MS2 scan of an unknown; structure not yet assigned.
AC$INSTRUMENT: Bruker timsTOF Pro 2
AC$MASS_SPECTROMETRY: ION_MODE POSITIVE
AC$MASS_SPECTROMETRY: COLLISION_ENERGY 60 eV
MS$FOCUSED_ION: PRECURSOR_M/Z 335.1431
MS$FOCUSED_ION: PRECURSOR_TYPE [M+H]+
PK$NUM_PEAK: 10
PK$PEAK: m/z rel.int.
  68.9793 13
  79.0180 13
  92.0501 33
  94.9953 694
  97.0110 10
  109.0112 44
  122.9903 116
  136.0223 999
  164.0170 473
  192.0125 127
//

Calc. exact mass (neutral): 334.1351. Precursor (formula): C17H23N2O3S+. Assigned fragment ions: 192.0125 C9H6NO2S+; 164.0170 C8H6NOS+; 136.0223 C7H6NS+; 92.0501 C6H6N+. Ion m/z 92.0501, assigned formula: C6H6N+. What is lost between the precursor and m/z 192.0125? C8H17NO. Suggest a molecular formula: C17H22N2O3S. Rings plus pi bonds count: 8. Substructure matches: amide, alcohol, pyrrolidine, furan, thiazole. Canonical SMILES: Cc1nc(-c2cc(C(=O)N3CCC(CO)(CCC)C3)co2)cs1.
